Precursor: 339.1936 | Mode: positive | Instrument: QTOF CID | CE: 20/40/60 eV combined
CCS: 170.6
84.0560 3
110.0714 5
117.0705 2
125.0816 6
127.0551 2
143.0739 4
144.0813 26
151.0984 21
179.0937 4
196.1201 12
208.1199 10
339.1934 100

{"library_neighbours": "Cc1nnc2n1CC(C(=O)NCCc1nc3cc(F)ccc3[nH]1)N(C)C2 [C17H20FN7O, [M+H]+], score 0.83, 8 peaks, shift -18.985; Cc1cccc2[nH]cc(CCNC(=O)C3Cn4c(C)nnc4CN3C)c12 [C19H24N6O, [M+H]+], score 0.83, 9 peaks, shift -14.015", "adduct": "[M+H]+", "candidate_formulas": "C17H26F4O2 (-1.7 ppm), C18H22N6O (+2.4 ppm), C10H23F5N6O (+2.9 ppm); 35 CHNOPSFCl formulas within 10 ppm", "formula": "C18H22N6O", "precursor_ion": "C18H23N6O+", "rdbe": "11", "smiles": "Cc1nnc2n1CC(C(=O)NCCc1cc3ccccc3[nH]1)N(C)C2"}
